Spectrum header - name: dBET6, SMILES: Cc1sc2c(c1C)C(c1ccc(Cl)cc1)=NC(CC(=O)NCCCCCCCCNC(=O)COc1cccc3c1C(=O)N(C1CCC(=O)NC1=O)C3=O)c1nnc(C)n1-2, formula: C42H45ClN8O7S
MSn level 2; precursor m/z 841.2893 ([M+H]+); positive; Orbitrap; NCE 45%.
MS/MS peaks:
LARGE	341.063	383.074
MEDIUM	218.075 [C11H12N3S+]	220.091 [C11H14N3S+]	246.070 [C12H12N3OS+]	274.046 [C12H8N3O5+]	287.067	289.057	314.052	327.073	340.068	342.070	355.076
SMALL	299.042	300.026	305.097	327.035	357.094	382.090
